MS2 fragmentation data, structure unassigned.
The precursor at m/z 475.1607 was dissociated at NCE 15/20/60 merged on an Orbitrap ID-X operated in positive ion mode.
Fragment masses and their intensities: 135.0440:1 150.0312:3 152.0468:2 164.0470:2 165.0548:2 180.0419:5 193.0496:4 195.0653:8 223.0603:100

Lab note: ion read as [M+H]+, so M = 475.1607 - 1.0073 = 474.1534 Da.
Formula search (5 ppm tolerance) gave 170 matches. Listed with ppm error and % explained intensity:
C25H30O5S2 -0.1 ppm, 100%
C15H20F2N10O6 -0.2 ppm, 100%
C21H27FO11 -0.7 ppm, 100%
C25H22N4O6 -1.1 ppm, 100%
C24H26O10 +1.7 ppm, 100%
Candidate C24H26O10 preferred (+1.7 ppm, RDBE 12); candidates such as C25H30O5S2 achieve the same coverage only with more heteroatom kinds.
Fragment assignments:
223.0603 C11H11O5+, loss of C13H16O5
195.0653 C10H11O4+, loss of C14H16O6
193.0496 C10H9O4+, loss of C14H18O6
180.0419 C9H8O4+, loss of C15H19O6
150.0312 C8H6O3+, loss of C16H21O7
Annotated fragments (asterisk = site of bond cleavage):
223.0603 *C(=O)c1c(OC)cc(OC)cc1C(=O)OC
195.0653 *c1c(OC)cc(OC)cc1C(=O)OC
193.0496 *c1c(OC)cc(OC)cc1C(=O)OC
Chemical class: Benzene and substituted derivatives / Benzophenones
Structure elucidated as COC(=O)c1cc(OC)cc(OC)c1C(=O)c1c(OC)cc2c(c1O)C1CCC(O)C(C)(O2)O1; its formula is C24H26O10.
